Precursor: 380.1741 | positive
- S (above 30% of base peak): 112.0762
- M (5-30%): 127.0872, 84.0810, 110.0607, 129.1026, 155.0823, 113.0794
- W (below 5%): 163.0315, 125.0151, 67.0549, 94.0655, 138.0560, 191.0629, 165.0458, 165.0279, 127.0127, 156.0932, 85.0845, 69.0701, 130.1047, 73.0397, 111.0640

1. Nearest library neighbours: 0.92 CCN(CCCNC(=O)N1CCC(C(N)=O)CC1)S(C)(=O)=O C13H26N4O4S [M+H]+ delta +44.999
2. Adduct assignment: [M+H]+
3. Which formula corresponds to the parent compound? C19H26ClN3O3
4. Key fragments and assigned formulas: 127.0872 C6H11N2O+; 112.0762 C6H10NO+; 84.0810 C5H10N+
5. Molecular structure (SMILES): NC(=O)C1CCN(C(=O)NCC2(c3cccc(Cl)c3)CCOCC2)CC1
6. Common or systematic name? N1-{[4-(3-chlorophenyl)oxan-4-yl]methyl}piperidine-1,4-dicarboxamide
7. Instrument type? Bruker timsTOF Pro 2
8. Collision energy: 40 eV
9. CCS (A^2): 185.4
